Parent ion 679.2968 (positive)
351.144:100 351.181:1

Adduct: [2M+Na]+
Neutral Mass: 328.1535
Formula: C17H20N4O3
Fragments: 351.144 C17H20N4NaO3+
Instrument: Bruker timsTOF Pro 2
Collision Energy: 20/40/60 eV combined
Ccs: 251.9
